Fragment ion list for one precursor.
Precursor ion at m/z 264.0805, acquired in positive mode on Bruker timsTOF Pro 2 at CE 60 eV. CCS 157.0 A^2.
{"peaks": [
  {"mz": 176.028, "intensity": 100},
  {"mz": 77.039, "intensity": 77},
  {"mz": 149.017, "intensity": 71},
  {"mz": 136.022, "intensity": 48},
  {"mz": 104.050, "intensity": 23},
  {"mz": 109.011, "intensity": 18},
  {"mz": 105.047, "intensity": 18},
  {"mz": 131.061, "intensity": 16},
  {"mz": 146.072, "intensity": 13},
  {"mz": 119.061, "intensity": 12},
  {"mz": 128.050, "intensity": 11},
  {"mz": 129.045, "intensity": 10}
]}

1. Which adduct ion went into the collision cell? [M+H]+
2. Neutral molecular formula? C12H13N3O2S
3. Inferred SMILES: CCOC(=O)CSc1ncn(-c2ccccc2)n1
